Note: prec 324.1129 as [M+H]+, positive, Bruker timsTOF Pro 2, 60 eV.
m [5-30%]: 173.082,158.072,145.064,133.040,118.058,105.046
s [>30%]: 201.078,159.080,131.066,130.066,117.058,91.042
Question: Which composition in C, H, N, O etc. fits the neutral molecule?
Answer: C13H17N5O3S
Question: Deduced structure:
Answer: CN(CC(=O)NCc1ccnc(-n2cccn2)c1)S(C)(=O)=O
